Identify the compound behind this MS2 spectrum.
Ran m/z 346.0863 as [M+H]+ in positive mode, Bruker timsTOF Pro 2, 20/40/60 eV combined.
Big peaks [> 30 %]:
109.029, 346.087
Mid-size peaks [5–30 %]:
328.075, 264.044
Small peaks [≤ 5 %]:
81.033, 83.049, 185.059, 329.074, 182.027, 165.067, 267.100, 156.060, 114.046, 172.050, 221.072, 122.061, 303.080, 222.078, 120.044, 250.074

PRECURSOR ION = C16H16N3O4S+
FRAGMENTS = 328.075 C16H14N3O3S+, 264.044 C11H10N3O3S+, 109.029 C6H5O2+, 83.049 C5H7O+, 81.033 C5H5O+
FORMULA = C16H15N3O4S
SMILES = Cc1ccoc1C(=O)Nc1cnn(-c2ccccc2S(C)(=O)=O)c1
